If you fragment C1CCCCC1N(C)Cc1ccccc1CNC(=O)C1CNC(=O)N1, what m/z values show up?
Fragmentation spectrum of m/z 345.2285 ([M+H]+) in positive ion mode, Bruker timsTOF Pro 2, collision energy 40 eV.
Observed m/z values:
85.040 11 C3H5N2O+
105.070 5 C8H9+
120.081 32 C8H10N+
130.066 3 C9H8N+
132.081 27 C9H10N+
146.061 6 C9H8NO+
159.092 3 C10H11N2+
160.076 4 C10H10NO+
175.087 5 C10H11N2O+
187.087 12 C11H11N2O+
203.082 100 C11H11N2O2+
232.109 5 C12H14N3O2+
CCS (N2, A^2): 186.7
